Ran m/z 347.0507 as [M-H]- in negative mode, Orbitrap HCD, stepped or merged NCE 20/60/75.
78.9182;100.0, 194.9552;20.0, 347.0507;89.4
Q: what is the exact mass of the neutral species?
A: 348.0586
Q: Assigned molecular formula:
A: C15H17BrN4O
Q: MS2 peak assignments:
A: 78.9182 Br-
Q: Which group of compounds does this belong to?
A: Benzene and substituted derivatives / Benzoic acids and derivatives
Q: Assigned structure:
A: O=C(NC1CN2CCC1CC2)c1cc(Br)cc2[nH]cnc12
